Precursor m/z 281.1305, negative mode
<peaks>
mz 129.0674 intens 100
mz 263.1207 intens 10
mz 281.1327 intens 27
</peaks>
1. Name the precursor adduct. [M-H]-
2. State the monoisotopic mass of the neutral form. 282.1380
3. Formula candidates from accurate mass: C14H19FN2O3 (-0.7 ppm), C12H19ClN6 (+6.4 ppm), C12H24FO4P (-6.5 ppm), C14H22N2O2S (-8.6 ppm); 22 CHNOPSFCl formulas within 10 ppm
4. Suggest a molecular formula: C14H19FN2O3
5. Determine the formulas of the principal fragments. 263.1207 C14H16FN2O2-, 129.0674 C5H9N2O2-
6. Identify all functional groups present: amide, alcohol, methoxy, secondary amine, benzene ring, pyrrolidine, aryl fluoride
7. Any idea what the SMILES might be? c1(F)cc(CCNC(=O)C2CC(O)CN2)ccc1OC
8. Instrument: Bruker timsTOF Pro 2
9. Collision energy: 20 eV
10. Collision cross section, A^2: 169.3
